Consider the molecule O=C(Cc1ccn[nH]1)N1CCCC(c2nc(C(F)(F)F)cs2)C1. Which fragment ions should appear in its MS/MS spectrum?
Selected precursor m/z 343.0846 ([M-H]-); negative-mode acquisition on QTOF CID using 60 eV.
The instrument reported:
206.026  63 <C8H7F3NS->; 191.003  21; 189.994  60 <C7H3F3NS->; 186.021  10;
186.018  42; 169.988  18 <C7H2F2NS->; 166.014  61 <C8H5FNS->; 151.978  12 <C4HF3NS->;
146.006  22; 140.054  6 <C7H10NS->; 136.023  4 <C7H6NS->; 129.976  6;
124.967  51; 112.986  12; 111.027  9; 89.024  2;
81.975  19 <C3NS->; 81.046  100 <C4H5N2->; 68.996  2 <CF3->
Collision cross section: 172.8
